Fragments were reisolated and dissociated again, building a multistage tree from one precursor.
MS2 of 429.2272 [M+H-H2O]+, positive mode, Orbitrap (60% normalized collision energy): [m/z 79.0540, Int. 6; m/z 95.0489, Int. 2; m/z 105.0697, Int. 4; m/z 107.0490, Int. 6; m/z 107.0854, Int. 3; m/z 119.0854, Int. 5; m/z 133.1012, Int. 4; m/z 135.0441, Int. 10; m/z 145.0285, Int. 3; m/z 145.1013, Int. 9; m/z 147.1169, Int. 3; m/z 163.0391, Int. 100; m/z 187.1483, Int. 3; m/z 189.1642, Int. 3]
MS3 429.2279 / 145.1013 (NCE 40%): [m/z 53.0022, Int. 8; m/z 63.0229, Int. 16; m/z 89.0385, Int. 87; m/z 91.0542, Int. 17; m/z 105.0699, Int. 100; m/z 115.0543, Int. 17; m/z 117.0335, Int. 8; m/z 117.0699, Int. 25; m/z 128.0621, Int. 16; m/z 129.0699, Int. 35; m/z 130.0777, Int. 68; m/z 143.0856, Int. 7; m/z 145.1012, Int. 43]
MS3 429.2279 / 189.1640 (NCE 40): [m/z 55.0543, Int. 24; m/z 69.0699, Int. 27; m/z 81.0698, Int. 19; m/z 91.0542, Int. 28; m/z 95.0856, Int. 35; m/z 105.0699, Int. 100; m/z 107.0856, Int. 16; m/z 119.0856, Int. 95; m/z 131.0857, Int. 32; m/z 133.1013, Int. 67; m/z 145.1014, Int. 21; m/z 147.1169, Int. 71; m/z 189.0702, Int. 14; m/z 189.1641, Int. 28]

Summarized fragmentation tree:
C25H33O6+, minus C14H20O6 gives C11H13+
C25H33O6+, minus C11H12O6 gives C14H21+
Formula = C25H34O7
Smiles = CC(=O)OC1C(O)CC2(C)C(CCC(C)C23Cc2c(O)cc(CO)c(C=O)c2O3)C1(C)C
Main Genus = Stachybotrys
